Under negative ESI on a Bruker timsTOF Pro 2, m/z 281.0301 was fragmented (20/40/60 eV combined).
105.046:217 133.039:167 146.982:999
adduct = [M-H]-
neutral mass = 282.0371
candidate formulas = C8H6F4N4O3 (-0.8 ppm), C13H9ClF2N2O (+0.8 ppm), C7H11ClF4N2O3 (-7.3 ppm); 49 CHNOPSFCl formulas within 10 ppm
formula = C13H9ClF2N2O
fragments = 146.982 C6H2ClF2-; 133.039 C7H5N2O-; 105.046 C6H5N2-
name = 2-chloro-4,5-difluoro-N-[(pyridin-3-yl)methyl]benzamide
smiles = c1(Cl)cc(F)c(F)cc1C(=O)NCc1cccnc1
